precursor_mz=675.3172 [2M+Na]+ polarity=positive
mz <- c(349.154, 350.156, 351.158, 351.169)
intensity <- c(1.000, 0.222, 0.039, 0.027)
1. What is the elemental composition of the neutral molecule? C19H22N2O3
2. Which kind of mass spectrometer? Bruker timsTOF Pro 2
3. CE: 40 eV
4. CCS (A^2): 250.6
